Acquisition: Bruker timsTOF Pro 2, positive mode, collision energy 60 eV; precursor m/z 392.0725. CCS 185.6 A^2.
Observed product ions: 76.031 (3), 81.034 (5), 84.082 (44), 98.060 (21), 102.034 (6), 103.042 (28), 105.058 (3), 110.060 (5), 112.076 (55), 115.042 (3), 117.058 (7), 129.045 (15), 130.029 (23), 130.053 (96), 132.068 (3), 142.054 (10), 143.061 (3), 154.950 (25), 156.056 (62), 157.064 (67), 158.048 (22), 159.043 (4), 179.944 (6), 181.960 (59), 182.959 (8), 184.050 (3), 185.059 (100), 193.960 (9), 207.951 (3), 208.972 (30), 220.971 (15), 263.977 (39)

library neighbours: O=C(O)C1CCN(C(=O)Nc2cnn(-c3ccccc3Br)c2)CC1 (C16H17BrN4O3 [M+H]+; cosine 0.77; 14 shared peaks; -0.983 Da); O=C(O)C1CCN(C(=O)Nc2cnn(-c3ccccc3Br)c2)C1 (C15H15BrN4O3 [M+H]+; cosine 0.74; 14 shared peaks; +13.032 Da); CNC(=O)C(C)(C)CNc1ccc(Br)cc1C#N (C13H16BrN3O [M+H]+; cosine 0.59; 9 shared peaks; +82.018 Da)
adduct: [M+H]+
neutral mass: 391.0644
formula: C16H18BrN5O2
fragments: 263.977 C10H7BrN3O+, 156.056 C9H6N3+, 154.950 C6H4Br+, 112.076 C6H10NO+, 84.082 C5H10N+
smiles: CN(C(=O)Nc1cnn(-c2ccccc2Br)c1)C1CC(C(N)=O)C1
